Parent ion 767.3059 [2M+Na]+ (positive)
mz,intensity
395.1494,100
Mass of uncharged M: 372.1598. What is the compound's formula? C19H21FN4O3. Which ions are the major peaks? 395.1494 C19H21FN4NaO3+. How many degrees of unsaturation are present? 11. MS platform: Bruker timsTOF Pro 2. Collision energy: stepped 20/40/60 eV. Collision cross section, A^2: 281.3.
